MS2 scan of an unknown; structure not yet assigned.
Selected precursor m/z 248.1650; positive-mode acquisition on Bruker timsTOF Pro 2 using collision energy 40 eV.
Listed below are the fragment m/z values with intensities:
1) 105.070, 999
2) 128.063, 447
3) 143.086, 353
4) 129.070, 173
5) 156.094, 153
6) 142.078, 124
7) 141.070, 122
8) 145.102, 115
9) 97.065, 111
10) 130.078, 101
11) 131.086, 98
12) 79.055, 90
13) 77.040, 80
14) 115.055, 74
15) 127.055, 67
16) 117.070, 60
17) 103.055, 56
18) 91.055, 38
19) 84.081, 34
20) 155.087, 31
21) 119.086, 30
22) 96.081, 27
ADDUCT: [M+H]+
FORMULA: C15H21NO2
NAME: N-{[4-(2-methylphenyl)oxan-4-yl]methyl}acetamide
SMILES: CC(=O)NCC1(c2ccccc2C)CCOCC1
